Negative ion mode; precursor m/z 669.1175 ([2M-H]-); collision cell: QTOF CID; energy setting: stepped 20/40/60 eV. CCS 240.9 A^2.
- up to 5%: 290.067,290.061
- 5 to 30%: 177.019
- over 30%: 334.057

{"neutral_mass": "335.0628", "formula": "C16H14FNO4S"}
